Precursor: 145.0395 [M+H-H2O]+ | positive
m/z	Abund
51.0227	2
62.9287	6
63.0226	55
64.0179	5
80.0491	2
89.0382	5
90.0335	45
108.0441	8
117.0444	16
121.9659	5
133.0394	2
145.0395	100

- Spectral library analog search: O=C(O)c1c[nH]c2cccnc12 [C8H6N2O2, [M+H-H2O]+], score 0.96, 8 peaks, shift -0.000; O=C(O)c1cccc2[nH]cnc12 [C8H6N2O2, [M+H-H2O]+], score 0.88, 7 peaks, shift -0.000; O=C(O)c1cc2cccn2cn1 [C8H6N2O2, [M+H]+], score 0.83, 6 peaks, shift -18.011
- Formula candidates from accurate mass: C8H6N2O2 (-0.9 ppm)
- Which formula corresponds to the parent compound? C8H6N2O2
- Assigned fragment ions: 117.0444 C7H5N2+
- Substructures: carboxylic acid
- 2D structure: O=C(O)c1ccc2cccnn12
- Instrument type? Orbitrap ID-X
- CE: stepped or merged NCE 20/45/60
